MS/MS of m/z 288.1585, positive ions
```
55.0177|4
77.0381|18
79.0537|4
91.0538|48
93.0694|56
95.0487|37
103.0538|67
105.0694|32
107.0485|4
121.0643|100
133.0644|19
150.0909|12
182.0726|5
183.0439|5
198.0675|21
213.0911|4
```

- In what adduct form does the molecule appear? [M+H]+
- Determine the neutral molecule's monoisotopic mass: 287.1521
- Top-ranked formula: C17H21NO3
- Are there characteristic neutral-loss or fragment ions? 107.0485 = hydroxybenzyl, 91.0538 = benzyl/tropylium, 77.0381 = phenyl
- Best-matching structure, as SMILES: c1(C(O)C(C)NCCc2ccc(O)cc2)ccc(O)cc1
- What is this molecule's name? ritodrine
- Which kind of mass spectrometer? Orbitrap ID-X
- CE: NCE 60
